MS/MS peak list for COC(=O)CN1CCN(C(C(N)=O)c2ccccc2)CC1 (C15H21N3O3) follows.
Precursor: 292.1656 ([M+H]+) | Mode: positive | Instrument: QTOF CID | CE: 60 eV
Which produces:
S [30-100%] at m/z 106.066 [C7H8N+],79.055 [C6H7+],99.092 [C5H11N2+],91.055 [C7H7+],97.077 [C5H9N2+],77.039 [C6H5+].
M [5-30%] at m/z 105.071,70.066 [C4H8N+],83.061 [C4H7N2+],84.069 [C4H8N2+],103.056 [C8H7+],144.082 [C10H10N+],130.066 [C9H8N+],88.076 [C4H10NO+],117.058 [C8H7N+].
W [0-5%] at m/z 116.070 [C5H10NO2+],143.082 [C6H11N2O2+],82.065 [C5H8N+],69.045 [C3H5N2+],115.056 [C9H7+].
